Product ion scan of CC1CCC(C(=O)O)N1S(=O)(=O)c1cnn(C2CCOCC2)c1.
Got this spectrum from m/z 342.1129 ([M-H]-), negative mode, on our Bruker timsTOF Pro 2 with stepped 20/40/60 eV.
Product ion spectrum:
High: 342.1123 [C14H20N3O5S-] 151.0879 [C8H11N2O-] 215.0498 [C8H11N2O3S-]
Mid: 260.1410
Low: 93.0450 [C5H5N2-] 214.0643 [C8H12N3O2S-]
CCS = 183.6
